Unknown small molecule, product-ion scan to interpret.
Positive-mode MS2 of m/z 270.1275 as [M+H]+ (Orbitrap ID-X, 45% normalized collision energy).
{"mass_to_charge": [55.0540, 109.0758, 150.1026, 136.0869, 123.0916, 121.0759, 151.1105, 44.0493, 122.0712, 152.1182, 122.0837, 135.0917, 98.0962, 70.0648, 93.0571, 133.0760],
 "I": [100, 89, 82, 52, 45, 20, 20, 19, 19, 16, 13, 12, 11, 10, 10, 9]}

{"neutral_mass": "269.1198", "formula": "C12H19N3O2S", "smiles": "C=CCCS(=O)(=O)N1CCCc2c(cnn2C)C1", "name": "5-(but-3-ene-1-sulfonyl)-1-methyl-1H,4H,5H,6H,7H,8H-pyrazolo[4,3-c]azepine"}
